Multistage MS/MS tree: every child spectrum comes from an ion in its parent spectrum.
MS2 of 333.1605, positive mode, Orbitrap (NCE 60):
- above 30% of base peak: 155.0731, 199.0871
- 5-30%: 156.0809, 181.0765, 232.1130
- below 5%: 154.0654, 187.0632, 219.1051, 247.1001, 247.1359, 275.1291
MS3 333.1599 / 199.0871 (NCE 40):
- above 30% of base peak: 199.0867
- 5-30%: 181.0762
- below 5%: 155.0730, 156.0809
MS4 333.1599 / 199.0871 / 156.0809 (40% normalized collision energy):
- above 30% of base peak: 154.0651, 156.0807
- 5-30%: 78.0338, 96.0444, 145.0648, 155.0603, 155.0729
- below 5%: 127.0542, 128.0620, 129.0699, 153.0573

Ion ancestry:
C21H21N2O2+, minus C9H10O gives C12H11N2O+, minus CHNO gives C11H10N+
{"adduct": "[M+H]+", "formula": "C21H20N2O2", "smiles": "COc1cccc(C(C)NC(=O)c2ccc(-c3ccncc3)cc2)c1", "name": "ROCK inhibitor-2"}
